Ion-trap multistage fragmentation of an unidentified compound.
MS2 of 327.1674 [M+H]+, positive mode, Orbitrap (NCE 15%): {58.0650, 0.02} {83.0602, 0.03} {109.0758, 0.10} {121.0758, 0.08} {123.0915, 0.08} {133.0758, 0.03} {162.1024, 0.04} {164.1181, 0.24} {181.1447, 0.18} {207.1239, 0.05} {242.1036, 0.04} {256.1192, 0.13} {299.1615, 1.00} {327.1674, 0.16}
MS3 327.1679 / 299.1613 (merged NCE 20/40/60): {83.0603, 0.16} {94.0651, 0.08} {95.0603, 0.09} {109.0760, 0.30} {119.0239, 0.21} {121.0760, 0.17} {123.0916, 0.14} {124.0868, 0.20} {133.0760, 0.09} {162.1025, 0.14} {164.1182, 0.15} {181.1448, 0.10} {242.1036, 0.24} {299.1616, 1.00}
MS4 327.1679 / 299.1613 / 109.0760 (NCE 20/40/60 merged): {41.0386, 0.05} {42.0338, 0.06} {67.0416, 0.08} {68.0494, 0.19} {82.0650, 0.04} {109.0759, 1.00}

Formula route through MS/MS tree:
C15H19N8O+, minus N2 gives C15H19N6O+, minus C9H10N4O gives C6H9N2+
Q: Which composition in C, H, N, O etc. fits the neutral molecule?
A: C15H18N8O
Q: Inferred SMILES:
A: CN1CC(NC(=O)c2ccn3nnnc3c2)C(c2cncn2C)C1
